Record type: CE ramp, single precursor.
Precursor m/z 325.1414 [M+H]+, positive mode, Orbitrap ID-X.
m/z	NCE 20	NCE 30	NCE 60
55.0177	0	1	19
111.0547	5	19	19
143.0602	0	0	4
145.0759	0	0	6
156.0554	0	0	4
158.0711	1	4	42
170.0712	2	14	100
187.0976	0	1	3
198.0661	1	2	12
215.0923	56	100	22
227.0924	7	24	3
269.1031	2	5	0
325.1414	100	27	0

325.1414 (C16H17N6O2+) dominates at low energy and 170.0712 (C10H8N3+) at high energy.
FRAGMENTS	227.0924 C12H11N4O+, 215.0923 C11H11N4O+, 198.0661 C11H8N3O+, 170.0712 C10H8N3+, 158.0711 C9H8N3+, 111.0547 C5H7N2O+, 55.0177 C3H3O+
FORMULA	C16H16N6O2
SMILES	Cc1noc(CCN2CC(O)=C(c3nc4ccccc4[nH]3)C2=N)n1
